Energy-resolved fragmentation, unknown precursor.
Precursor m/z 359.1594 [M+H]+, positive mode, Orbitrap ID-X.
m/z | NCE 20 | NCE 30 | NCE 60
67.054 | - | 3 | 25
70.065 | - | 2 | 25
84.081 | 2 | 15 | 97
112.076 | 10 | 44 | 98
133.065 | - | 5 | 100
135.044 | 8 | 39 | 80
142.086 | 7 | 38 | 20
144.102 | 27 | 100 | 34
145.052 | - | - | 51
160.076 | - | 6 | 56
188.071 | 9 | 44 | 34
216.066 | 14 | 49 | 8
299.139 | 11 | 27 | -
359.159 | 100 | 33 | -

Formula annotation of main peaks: 299.139 C17H19N2O3+, 216.066 C12H10NO3+, 188.071 C11H10NO2+, 160.076 C10H10NO+, 145.052 C9H7NO+, 144.102 C7H14NO2+, 142.086 C7H12NO2+, 135.044 C8H7O2+
Molecular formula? C19H22N2O5
SMILES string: COC(=O)C1CCN(C(=O)Cc2cc(-c3ccc(OC)cc3)on2)CC1
